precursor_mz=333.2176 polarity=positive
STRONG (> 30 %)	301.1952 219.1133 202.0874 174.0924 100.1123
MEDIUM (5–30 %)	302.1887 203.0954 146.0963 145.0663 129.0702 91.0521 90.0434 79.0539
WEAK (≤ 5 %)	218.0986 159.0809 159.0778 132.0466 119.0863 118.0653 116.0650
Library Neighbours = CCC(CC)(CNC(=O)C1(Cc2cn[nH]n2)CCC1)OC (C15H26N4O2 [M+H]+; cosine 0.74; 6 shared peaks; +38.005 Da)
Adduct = [M+H]+
Candidate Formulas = C19H28N2O3 (+1.0 ppm), C14H28F4N2O2 (+4.9 ppm), C12H25FN8O2 (+5.6 ppm), C16H32N2O3S (-9.2 ppm); 18 CHNOPSFCl formulas within 10 ppm
Formula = C19H28N2O3
Fragments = 301.1952 C18H25N2O2+, 219.1133 C12H15N2O2+, 202.0874 C12H12NO2+, 174.0924 C11H12NO+, 146.0963 C10H12N+, 129.0702 C10H9+, 100.1123 C6H14N+, 79.0539 C6H7+
Smiles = CCC(CC)(CNC(=O)Cc1cccc(N2CCCC2=O)c1)OC
Name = N-(2-ethyl-2-methoxybutyl)-2-[3-(2-oxopyrrolidin-1-yl)phenyl]acetamide
Instrument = Bruker timsTOF Pro 2
Collision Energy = 20/40/60 eV combined
Ccs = 277.1
